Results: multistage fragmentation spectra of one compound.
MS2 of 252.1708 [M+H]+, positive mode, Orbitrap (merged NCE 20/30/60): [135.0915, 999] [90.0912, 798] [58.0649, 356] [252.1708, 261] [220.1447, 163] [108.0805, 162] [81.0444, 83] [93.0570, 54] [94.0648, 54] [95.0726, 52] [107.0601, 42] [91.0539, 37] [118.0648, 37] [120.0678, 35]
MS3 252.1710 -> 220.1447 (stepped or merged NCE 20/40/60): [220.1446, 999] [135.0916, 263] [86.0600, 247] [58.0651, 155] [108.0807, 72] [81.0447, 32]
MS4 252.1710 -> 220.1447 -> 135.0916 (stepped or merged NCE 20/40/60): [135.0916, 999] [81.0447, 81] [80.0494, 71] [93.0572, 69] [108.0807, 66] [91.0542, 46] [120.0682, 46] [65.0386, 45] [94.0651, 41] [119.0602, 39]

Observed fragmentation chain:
C13H22N3O2+ -(CH4O)-> C12H18N3O+ -(C4H7NO)-> C8H11N2+
1. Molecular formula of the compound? C13H21N3O2
2. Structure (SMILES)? COCCN(C)C(=O)C1CC(C)Cc2cn[nH]c21
